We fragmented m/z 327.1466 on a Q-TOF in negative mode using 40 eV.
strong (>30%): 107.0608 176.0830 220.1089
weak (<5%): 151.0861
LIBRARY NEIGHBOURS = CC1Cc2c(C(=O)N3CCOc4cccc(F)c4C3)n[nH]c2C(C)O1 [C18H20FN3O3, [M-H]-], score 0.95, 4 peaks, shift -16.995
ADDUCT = [M-H]-
CANDIDATE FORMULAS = C17H20N4O3 (+1.0 ppm), C12H21ClN8O (+3.6 ppm), C10H25FN6OS2 (+7.2 ppm), C11H25ClN4O5 (+7.7 ppm); 45 CHNOPSFCl formulas within 10 ppm
FORMULA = C17H20N4O3
FRAGMENTS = 220.1089 C11H14N3O2-; 176.0830 C9H10N3O-; 107.0608 C6H7N2-
GROUPS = amide, pyridine, pyrazole
SMILES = CC1Cc2c(C(=O)N3CCOc4cccnc4C3)n[nH]c2C(C)O1
